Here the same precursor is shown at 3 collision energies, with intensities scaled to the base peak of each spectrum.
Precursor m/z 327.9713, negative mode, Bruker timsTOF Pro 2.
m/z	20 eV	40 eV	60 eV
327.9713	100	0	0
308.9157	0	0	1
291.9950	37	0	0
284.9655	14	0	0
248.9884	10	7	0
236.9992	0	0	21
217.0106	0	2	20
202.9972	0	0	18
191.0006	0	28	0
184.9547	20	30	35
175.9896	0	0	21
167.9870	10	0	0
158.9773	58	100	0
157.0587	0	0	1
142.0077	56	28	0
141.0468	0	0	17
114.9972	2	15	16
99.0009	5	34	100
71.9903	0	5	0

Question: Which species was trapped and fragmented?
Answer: [M-H]-
Question: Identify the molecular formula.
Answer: C12H9Cl2N3O2S
Question: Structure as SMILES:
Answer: NC(=O)c1csc(NC(=O)Cc2cccc(Cl)c2Cl)n1
Question: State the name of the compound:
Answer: 2-[2-(2,3-dichlorophenyl)acetamido]-1,3-thiazole-4-carboxamide
